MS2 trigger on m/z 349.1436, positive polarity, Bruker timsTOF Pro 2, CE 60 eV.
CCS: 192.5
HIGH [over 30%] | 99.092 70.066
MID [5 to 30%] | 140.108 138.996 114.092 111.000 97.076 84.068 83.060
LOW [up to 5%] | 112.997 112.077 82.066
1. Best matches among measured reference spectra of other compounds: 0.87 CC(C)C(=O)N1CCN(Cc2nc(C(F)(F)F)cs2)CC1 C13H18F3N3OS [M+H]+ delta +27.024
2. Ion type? [M+H]+
3. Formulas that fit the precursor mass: C12H24ClF3N4S (+0.3 ppm), C17H21ClN4O2 (+2.9 ppm), C12H22Cl2N8 (+5.4 ppm), C14H22ClF5N2 (-8.2 ppm); 82 CHNOPSFCl formulas within 10 ppm
4. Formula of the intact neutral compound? C17H21ClN4O2
5. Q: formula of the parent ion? C17H22ClN4O2+
6. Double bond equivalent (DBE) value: 9
7. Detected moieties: amide, tertiary amine, benzene ring, piperazine, aryl chloride
8. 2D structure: CC(C)C(=O)N1CCN(Cc2noc(-c3ccc(Cl)cc3)n2)CC1
